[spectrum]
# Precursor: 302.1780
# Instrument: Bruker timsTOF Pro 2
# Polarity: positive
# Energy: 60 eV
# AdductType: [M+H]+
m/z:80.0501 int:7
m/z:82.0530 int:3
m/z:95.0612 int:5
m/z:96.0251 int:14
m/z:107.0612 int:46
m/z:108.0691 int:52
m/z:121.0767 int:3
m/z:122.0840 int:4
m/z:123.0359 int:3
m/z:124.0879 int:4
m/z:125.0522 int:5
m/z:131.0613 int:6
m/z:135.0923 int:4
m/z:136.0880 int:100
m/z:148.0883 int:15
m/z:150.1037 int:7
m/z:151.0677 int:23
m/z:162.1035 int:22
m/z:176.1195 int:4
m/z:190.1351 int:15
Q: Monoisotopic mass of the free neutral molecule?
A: 301.1703
Q: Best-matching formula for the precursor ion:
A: C16H21FN5+
Q: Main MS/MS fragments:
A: 162.1035 C9H12N3+; 151.0677 C8H8FN2+; 148.0883 C8H10N3+; 136.0880 C7H10N3+; 107.0612 C6H7N2+
Q: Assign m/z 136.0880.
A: C7H10N3+
Q: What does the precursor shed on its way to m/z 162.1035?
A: C7H9FN2
Q: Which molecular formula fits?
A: C16H20FN5
Q: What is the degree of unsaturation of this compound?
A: 9
Q: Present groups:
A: pyridine; piperidine; pyrimidine; aryl fluoride
Q: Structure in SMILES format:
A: Cc1cc(N2CCC(Nc3ncccc3F)CC2)nc(C)n1
